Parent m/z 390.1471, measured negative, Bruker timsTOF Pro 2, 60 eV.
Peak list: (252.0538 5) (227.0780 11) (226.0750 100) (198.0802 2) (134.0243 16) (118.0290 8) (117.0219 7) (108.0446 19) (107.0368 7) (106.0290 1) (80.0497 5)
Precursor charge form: [M-H]-. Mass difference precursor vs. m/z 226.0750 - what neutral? C9H10NO2. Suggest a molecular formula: C22H21N3O4. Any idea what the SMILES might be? CCOc1ccc(NC(=O)c2ccc(NC(=O)c3ccn(C)c(=O)c3)cc2)cc1.
